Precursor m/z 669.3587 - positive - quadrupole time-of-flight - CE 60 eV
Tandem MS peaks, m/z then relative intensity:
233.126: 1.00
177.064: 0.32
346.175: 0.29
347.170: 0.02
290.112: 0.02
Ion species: [2M+Na]+
Exact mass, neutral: 323.1845
Determine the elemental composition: C16H25N3O4
How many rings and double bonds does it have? 6
Annotated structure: CC(C)c1cc(C(=O)N2CCOCC2C(=O)O)nn1C(C)(C)C
